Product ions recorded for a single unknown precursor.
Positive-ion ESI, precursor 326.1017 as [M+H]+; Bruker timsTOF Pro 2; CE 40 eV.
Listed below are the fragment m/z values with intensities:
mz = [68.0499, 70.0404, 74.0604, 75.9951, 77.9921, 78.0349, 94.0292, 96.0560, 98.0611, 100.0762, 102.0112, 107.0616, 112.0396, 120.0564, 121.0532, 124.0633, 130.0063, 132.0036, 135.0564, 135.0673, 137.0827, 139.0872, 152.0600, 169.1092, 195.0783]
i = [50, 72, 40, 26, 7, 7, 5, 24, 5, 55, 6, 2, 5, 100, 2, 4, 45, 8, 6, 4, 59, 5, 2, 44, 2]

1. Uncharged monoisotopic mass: 325.0942
2. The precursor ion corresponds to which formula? C13H17ClN5O3+
3. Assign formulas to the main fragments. 137.0827 C6H9N4+; 120.0564 C6H6N3+; 70.0404 C2H4N3+
4. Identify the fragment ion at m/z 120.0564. C6H6N3+
5. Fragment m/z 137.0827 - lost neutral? C7H8ClNO3
6. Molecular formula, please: C13H16ClN5O3
7. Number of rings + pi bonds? 8
8. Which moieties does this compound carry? amide; methoxy; pyrrolidine; aryl chloride
9. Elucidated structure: COC1CC(c2ncn[nH]2)N(C(=O)Cc2c(C)noc2Cl)C1
